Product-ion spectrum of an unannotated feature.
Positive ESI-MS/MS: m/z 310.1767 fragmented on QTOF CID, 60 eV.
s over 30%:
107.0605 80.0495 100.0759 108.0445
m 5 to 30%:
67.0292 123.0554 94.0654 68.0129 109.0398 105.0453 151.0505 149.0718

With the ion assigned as [M+H]+, the free molecule has mass 310.1767 - 1.0073 = 309.1694.
Mass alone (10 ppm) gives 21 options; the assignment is C15H23N3O4, error +1.8 ppm, RDBE 6.
Fragment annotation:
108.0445 C6H6NO+, loss of C9H18N2O3
107.0605 C6H7N2+, loss of C9H17NO4
100.0759 C5H10NO+, loss of C10H14N2O3; methylene-morpholinium
80.0495 C5H6N+, loss of C10H18N2O4
67.0292 C3H3N2+, loss of C12H21NO4
Final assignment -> 3-cyclopropyl-N-[1-hydroxy-3-(morpholin-4-yl)propan-2-yl]-5-methyl-1,2-oxazole-4-carboxamide, C15H23N3O4, Cc1onc(C2CC2)c1C(=O)NC(CO)CN1CCOCC1
